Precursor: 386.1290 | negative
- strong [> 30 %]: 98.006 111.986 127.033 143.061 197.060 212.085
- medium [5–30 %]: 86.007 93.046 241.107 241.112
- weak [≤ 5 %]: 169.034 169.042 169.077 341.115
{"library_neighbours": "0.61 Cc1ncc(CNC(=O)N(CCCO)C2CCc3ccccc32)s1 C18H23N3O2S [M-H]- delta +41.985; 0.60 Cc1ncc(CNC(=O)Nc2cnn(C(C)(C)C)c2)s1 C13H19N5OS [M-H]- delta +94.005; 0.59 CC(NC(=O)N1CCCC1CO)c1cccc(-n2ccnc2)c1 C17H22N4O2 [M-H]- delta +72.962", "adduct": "[M+HCOO]-", "neutral_mass": "341.1310", "candidate_formulas": "C17H19N5OS (-0.7 ppm), C12H14F3N9 (-4.8 ppm), C10H24N5O4PS (+6.3 ppm), C12H25FN3O3PS (-8.9 ppm); 51 CHNOPSFCl formulas within 10 ppm", "formula": "C17H19N5OS", "rdbe": "11", "smiles": "Cc1ncc(CNC(=O)NC(C)c2cccc(-n3ccnc3)c2)s1", "instrument": "Bruker timsTOF Pro 2", "collision_energy": "40 eV", "ccs": "192.2"}
